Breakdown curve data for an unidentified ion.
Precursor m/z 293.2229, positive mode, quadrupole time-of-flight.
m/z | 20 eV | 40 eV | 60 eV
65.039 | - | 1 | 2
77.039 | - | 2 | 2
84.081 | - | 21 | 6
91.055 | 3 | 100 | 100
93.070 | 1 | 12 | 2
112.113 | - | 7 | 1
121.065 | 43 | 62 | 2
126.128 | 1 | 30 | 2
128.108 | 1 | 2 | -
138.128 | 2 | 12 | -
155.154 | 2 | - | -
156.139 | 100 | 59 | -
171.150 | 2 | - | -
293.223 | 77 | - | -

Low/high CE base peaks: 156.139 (C9H18NO+) / 91.055 (C7H7+).
Question: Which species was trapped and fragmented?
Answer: [M+H]+
Question: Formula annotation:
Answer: C17H28N2O2
Question: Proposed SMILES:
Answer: COc1ccccc1CNC1CCN(CC(C)(C)O)CC1
